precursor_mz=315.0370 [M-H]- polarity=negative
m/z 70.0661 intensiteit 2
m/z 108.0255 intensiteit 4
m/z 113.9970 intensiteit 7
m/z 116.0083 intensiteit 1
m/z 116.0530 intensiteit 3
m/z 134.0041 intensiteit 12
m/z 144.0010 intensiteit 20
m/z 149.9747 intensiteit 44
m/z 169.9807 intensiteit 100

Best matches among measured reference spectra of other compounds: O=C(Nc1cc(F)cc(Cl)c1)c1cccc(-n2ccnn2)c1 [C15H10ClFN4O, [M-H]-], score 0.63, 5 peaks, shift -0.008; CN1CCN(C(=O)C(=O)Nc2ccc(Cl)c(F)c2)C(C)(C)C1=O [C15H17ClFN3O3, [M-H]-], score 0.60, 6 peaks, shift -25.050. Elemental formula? C13H14ClFN2O2S. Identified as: N'-(2-chloro-4-fluorophenyl)-N-methyl-N-(thiolan-3-yl)ethanediamide. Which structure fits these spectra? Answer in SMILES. CN(C(=O)C(=O)Nc1ccc(F)cc1Cl)C1CCSC1. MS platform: Bruker timsTOF Pro 2. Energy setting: 40 eV. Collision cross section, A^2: 169.8.
